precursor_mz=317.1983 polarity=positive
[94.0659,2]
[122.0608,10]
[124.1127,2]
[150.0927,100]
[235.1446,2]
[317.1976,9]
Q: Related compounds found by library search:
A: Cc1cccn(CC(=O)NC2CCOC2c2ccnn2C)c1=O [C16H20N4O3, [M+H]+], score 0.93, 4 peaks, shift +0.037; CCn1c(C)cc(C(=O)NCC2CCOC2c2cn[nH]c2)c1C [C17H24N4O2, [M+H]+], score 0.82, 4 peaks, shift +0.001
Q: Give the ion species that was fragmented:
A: [M+H]+
Q: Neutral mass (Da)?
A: 316.1899
Q: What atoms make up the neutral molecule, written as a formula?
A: C17H24N4O2
Q: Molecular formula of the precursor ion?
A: C17H25N4O2+
Q: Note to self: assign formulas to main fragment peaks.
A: 150.0927 C9H12NO+; 122.0608 C7H8NO+
Q: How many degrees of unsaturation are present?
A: 8
Q: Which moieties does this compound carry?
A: amide; pyrazole
Q: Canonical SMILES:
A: C(=O)(NC1CCOC1c1ccnn1C)c1cc(C)n(CC)c1C
Q: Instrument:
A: Bruker timsTOF Pro 2
Q: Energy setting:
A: 20/40/60 eV combined
Q: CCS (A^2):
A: 180.6
